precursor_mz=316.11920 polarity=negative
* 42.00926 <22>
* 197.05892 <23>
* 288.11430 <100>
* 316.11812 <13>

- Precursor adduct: [M-H]-
- Proposed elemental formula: C18H15N5O
- The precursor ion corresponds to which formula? C18H14N5O-
- Note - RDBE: 14
- In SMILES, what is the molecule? Cc1ccc(-c2oncc2-c2nnnn2-c2ccc(C)cc2)cc1
- Which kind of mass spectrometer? Orbitrap ID-X
- Collision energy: NCE 20/30/60 merged
